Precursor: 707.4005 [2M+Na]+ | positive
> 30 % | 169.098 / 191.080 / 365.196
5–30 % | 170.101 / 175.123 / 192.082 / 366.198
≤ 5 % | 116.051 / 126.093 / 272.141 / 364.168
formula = C19H26N4O2
smiles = CC(C)N(Cc1ccc(C#N)cc1)C(=O)NCCC(=O)N1CCCC1
instrument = Bruker timsTOF Pro 2
collision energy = 60 eV
ccs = 260.8
